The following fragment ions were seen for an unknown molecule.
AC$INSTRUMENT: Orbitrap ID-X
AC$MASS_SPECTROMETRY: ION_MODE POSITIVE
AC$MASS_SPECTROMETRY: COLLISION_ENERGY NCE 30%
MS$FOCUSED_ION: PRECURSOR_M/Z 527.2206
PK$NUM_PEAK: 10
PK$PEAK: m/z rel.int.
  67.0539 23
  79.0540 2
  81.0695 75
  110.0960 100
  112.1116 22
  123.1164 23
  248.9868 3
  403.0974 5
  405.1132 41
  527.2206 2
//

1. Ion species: [M]+
2. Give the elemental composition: C30H37Cl2N2O2+
3. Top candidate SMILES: CC[N+]1(CC2=CCCCCCC2)CCC(NC(=O)C2c3cc(Cl)ccc3Oc3ccc(Cl)cc32)CC1
